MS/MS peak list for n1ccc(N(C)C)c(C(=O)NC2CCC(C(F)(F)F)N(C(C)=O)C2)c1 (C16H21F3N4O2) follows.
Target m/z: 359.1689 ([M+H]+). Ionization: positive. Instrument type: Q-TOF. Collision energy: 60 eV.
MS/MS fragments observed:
BEGIN PEAKS
m/z 78.0344 intensiteit 19 <C5H4N+>
m/z 92.0499 intensiteit 20 <C6H6N+>
m/z 94.0655 intensiteit 40 <C6H8N+>
m/z 107.0607 intensiteit 14 <C6H7N2+>
m/z 119.0607 intensiteit 15 <C7H7N2+>
m/z 121.0764 intensiteit 89 <C7H9N2+>
m/z 149.0713 intensiteit 100 <C8H9N2O+>
m/z 152.0686 intensiteit 25 <C6H9F3N+>
END PEAKS
CCS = 179.4
